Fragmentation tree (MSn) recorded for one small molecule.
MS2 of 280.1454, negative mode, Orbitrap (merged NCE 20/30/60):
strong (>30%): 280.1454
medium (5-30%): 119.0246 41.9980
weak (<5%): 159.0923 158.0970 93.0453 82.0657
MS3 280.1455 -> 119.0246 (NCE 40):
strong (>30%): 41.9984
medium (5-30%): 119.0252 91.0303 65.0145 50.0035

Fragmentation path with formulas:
C17H18N3O- -(C11H15N)-> C6H3N2O-
What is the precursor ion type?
[M-H]-
Which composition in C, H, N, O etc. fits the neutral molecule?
C17H19N3O
Report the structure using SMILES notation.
O=C(Nc1ccncc1)N1CCCCC1c1ccccc1
